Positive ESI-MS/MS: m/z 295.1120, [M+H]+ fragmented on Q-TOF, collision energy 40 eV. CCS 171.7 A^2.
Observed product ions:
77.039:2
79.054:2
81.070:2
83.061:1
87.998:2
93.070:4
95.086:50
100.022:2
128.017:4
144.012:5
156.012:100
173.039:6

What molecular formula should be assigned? C14H18N2O3S
Which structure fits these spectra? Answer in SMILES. C1(CC(=O)NCc2nc(C)c(C(=O)O)s2)=CCCCC1
